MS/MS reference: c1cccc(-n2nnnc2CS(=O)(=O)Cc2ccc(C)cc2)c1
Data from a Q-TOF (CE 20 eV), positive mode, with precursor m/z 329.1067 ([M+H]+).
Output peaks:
dominant (> 30 %)	105.0702
intermediate (5–30 %)	119.0860; 132.0687; 208.1130
minor (≤ 5 %)	222.1281; 237.1386; 264.1376; 265.1435
